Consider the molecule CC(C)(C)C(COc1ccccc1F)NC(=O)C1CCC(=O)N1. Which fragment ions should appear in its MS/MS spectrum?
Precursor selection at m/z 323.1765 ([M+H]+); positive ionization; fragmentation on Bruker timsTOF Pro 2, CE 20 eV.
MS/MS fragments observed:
S (above 30% of base peak):
212.1452 [C12H19FNO+], 323.1770 [C17H24FN2O3+]
M (5-30%):
83.0856 [C6H11+], 84.0443 [C4H6NO+], 100.1122 [C6H14N+], 128.1072 [C7H14NO+], 129.0659 [C5H9N2O2+], 211.1447
W (below 5%):
111.0553 [C5H7N2O+], 113.0708 [C5H9N2O+], 139.0554 [C8H8FO+], 141.0655 [C6H9N2O2+], 183.1494 [C10H19N2O+], 195.1182 [C12H16FO+]
CCS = 176.1
